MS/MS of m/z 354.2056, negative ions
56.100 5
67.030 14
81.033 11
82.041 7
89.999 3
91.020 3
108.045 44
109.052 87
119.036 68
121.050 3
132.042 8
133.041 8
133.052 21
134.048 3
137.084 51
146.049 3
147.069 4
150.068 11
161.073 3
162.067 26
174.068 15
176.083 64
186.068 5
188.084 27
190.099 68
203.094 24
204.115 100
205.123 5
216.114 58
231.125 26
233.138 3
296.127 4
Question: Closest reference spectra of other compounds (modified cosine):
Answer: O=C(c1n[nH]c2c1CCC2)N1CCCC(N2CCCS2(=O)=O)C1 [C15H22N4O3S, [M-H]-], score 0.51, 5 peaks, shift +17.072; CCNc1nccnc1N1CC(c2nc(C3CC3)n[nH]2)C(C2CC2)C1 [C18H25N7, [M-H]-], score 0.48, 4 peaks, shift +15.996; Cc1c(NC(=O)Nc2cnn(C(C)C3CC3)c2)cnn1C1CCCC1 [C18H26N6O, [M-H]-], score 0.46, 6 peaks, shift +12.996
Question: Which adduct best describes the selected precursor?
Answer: [M-H]-
Question: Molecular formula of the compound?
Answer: C18H25N7O
Question: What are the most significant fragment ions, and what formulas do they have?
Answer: 204.115 C11H14N3O-, 190.099 C10H12N3O-, 176.083 C9H10N3O-, 119.036 C5H3N4-, 109.052 C4H5N4-
Question: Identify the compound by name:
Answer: 6-{1-[3-(ethylamino)pyrazin-2-yl]pyrrolidin-3-yl}-2-(pyrrolidin-1-yl)pyrimidin-4-ol
Question: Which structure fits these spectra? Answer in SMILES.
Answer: CCNc1nccnc1N1CCC(c2cc(O)nc(N3CCCC3)n2)C1
Question: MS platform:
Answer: Bruker timsTOF Pro 2
Question: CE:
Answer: 60 eV
Question: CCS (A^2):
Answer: 189.7
